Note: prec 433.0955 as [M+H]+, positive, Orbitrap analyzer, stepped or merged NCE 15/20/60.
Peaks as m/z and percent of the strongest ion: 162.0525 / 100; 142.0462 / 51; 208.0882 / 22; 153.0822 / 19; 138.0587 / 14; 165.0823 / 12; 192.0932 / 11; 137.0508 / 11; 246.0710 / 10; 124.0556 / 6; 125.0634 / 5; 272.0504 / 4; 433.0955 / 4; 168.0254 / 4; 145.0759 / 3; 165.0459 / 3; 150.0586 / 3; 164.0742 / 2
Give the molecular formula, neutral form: C17H16F4N4O3S
SMILES: CN1c2ccc(F)cc2N(CCNC(=O)Nc2ccccc2C(F)(F)F)S1(=O)=O
